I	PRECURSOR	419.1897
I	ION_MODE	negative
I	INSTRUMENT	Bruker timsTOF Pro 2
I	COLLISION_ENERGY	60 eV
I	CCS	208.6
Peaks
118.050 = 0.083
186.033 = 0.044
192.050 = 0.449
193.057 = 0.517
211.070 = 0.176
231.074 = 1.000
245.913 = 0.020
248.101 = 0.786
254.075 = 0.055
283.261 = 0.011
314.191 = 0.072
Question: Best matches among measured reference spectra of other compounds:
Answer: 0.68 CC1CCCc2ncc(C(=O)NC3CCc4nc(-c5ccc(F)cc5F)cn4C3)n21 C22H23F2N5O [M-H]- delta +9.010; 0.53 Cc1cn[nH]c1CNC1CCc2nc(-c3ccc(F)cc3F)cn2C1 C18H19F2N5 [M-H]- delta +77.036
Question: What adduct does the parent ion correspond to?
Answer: [M+HCOO]-
Question: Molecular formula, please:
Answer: C20H24F2N4O
Question: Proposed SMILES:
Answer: CCN(CC1CC1)C(=O)NC1CCc2nc(-c3ccc(F)cc3F)cn2C1
